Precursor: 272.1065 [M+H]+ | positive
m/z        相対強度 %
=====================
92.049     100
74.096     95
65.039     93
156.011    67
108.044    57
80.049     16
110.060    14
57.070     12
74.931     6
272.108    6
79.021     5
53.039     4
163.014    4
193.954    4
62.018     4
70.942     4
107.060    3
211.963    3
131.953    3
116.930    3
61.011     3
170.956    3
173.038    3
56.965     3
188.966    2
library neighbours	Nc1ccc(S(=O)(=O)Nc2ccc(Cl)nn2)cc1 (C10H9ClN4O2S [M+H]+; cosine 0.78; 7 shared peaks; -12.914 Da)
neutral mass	271.0991
formula	C11H17N3O3S
class	Benzenesulfonamides
name	Carbutamide
smiles	CCCCNC(=O)NS(=O)(=O)c1ccc(N)cc1
instrument	Orbitrap ID-X, MSn scans merged into one pseudo-MS2
collision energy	stepped or merged NCE 15/20/40/60
